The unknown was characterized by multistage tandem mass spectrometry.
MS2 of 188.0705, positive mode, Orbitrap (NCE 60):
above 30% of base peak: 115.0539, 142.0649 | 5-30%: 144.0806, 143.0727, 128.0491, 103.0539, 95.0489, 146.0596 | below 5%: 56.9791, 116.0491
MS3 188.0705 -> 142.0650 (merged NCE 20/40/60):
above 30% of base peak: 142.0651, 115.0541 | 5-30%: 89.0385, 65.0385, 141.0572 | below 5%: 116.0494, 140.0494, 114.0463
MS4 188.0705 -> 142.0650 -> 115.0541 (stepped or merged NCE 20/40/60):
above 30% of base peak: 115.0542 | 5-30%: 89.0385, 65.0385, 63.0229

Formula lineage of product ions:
C11H10NO2+ -(CH2O2)-> C10H8N+ -(CHN)-> C9H7+
Q: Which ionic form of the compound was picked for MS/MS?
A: [M+H]+
Q: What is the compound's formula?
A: C11H9NO2
Q: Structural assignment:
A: Cc1nc2ccccc2cc1C(=O)O
